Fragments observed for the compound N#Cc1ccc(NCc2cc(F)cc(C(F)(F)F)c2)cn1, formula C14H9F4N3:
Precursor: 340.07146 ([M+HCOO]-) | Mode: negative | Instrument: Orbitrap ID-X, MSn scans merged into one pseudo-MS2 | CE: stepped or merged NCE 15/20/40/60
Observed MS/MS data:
-----
92.99584=0.06
103.03036=0.33
118.04132=0.02
143.01146=0.37
163.01770=0.77
274.05987=0.02
294.06576=1.00
-----
